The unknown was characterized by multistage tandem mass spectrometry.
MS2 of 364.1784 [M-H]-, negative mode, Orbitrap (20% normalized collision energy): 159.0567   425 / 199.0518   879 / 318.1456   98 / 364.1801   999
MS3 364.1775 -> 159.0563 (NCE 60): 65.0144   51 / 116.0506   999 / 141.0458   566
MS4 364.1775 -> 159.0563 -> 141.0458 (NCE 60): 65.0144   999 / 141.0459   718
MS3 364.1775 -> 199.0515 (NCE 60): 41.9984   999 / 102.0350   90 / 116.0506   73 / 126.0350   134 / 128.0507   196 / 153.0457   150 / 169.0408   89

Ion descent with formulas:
C20H22N5O2- -(C11H15N3O)-> C9H7N2O- -(H2O)-> C9H5N2-
C20H22N5O2- -(C9H15N3)-> C11H7N2O2-
FORMULA: C20H23N5O2
SMILES: Cc1cc(C2CCCN(C(=O)Cn3cc(C(N)=O)c4ccccc43)C2)n[nH]1
